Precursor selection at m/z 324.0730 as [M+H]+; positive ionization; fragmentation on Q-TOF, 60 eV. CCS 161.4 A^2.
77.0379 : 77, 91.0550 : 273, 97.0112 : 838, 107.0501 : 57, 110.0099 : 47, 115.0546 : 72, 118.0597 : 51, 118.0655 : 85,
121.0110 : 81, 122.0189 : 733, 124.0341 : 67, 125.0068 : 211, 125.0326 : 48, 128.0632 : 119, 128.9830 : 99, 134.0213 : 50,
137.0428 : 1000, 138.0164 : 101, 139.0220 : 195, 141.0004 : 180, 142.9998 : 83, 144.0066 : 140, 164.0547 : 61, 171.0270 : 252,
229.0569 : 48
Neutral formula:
C15H17NO3S2
Fragmentation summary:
137.0428 C8H9S+, 122.0189 C7H6S+, 97.0112 C5H5S+
Structure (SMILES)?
CN(Cc1ccc(S(C)=O)cc1)Cc1csc(C(=O)O)c1
Compound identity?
4-({[(4-methanesulfinylphenyl)methyl](methyl)amino}methyl)thiophene-2-carboxylic acid
